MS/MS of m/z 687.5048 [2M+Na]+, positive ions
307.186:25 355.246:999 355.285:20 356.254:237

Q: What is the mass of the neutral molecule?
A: 332.2576
Q: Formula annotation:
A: C19H32N4O
Q: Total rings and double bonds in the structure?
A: 6
Q: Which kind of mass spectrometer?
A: Bruker timsTOF Pro 2
Q: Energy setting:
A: 40 eV
Q: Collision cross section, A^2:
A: 273.7
